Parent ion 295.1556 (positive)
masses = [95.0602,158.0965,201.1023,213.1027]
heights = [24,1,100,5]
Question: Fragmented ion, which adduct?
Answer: [M+H]+
Question: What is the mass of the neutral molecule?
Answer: 294.1481
Question: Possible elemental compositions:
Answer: C9H20ClFN8 (-0.1 ppm), C17H18N4O (+0.9 ppm), C9H19F5N4O (+1.4 ppm), C17H26S2 (+2.5 ppm), C14H19FN4O2 (-3.0 ppm); 9 CHNOPSFCl formulas within 5 ppm
Question: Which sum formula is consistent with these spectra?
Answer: C17H18N4O
Question: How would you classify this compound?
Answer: Organoheterocyclic compounds > Indoles and derivatives > N-alkylindoles
Question: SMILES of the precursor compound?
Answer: Cc1[nH]cnc1CN1CCc2c(c3ccccc3n2C)C1=O
Question: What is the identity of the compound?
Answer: alosetron
Question: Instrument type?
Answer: Orbitrap ID-X
Question: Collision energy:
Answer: NCE 30%
